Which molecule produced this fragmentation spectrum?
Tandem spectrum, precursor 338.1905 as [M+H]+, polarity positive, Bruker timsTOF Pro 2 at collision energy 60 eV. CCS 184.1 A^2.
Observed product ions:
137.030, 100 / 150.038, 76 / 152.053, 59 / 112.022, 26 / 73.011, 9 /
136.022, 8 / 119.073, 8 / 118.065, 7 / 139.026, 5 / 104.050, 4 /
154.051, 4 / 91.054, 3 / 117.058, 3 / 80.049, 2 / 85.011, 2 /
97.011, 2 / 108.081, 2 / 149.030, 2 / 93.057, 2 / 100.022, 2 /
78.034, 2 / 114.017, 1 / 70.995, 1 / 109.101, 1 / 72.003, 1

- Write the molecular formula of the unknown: C17H27N3O2S
- SMILES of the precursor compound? Cc1cnc(C(NC(=O)NCC2(O)CCCCCC2)C2CC2)s1
